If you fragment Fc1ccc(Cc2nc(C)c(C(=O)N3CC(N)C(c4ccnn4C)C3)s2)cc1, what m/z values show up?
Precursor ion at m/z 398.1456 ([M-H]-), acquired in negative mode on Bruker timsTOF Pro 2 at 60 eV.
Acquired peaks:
m/z (Th)   intensity  Annotation
134.0412   100
191.0201   6          C10H6FNS-
206.0467   6
